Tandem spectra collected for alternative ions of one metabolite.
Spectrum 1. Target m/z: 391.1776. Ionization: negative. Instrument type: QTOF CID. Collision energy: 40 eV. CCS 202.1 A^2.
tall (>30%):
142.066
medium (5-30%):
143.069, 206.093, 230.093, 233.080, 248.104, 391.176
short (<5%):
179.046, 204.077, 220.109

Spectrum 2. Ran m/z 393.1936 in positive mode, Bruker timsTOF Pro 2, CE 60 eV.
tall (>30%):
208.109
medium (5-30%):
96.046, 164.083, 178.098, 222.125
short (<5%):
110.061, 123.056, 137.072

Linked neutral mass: 392.1849 from 391.1776 as [M-H]-; 392.1863 from 393.1936 as [M+H]+
Formula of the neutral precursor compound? C22H24N4O3. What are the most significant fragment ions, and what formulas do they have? from the [M+H]+ precursor, 222.125 C11H16N3O2+; 208.109 C10H14N3O2+; 178.098 C9H12N3O+; 164.083 C8H10N3O+. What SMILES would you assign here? Cc1nc(N2CCOCC2)[nH]c(=O)c1CCC(=O)Nc1cccc2ccccc12.
